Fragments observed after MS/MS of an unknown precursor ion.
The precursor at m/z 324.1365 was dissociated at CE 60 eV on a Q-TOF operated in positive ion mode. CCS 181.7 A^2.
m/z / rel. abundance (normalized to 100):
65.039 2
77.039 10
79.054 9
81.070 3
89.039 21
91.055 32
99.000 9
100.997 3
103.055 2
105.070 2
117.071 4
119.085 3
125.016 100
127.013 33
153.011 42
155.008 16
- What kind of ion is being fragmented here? [M+H]+
- Formula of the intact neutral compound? C17H22ClNO3
- Proposed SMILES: Cc1cc(Cl)ccc1C(=O)NCC12CCC(CO)(CC1)OC2
- Name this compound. 4-chloro-N-{[1-(hydroxymethyl)-2-oxabicyclo[2.2.2]octan-4-yl]methyl}-2-methylbenzamide
